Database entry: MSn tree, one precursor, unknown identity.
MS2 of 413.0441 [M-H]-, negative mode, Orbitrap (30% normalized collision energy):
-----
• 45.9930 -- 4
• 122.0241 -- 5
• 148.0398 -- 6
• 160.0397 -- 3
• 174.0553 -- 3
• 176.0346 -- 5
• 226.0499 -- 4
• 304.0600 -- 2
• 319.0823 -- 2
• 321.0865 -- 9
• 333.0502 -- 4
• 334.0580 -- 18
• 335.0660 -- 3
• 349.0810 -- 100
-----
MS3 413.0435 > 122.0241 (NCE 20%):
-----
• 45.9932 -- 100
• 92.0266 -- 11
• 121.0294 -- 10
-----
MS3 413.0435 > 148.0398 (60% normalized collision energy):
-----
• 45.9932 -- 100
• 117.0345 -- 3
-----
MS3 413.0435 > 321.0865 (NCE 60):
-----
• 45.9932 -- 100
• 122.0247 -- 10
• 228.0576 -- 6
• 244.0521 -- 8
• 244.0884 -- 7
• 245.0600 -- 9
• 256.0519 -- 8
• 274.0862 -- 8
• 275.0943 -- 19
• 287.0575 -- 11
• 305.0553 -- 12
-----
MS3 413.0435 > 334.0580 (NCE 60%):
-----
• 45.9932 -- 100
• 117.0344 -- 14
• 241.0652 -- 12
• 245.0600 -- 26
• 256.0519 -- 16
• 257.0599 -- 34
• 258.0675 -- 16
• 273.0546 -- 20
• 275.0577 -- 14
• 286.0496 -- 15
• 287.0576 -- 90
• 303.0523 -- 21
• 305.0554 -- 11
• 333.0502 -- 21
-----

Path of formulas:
C19H13N2O7S- -(C13H9NO5S)-> C6H4NO2-
C19H13N2O7S- -(C11H7NO5S)-> C8H6NO2-
C19H13N2O7S- -(CO3S)-> C18H13N2O4-
C19H13N2O7S- -(CH3O2S)-> C18H10N2O5-
FORMULA	C19H14N2O7S
SMILES	O=C1C(=Cc2ccc([N+](=O)[O-])cc2)CS(=O)(=O)CC1=Cc1ccc([N+](=O)[O-])cc1
